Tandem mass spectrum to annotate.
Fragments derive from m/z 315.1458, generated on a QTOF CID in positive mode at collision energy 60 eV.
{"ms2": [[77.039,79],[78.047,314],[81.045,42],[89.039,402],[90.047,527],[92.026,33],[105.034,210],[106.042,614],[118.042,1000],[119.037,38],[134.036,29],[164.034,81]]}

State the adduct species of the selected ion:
[M+H]+
Can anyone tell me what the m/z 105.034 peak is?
C7H5O+
Identify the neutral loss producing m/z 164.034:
C8H13N3
Elemental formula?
C16H18N4O3
Equivalents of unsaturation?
10
Structural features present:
amide; nitro; benzene ring; piperidine; pyrazole
Translate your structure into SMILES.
C1C(c2ccn[nH]2)CCCN1C(=O)c1ccc([N+](=O)[O-])c(C)c1
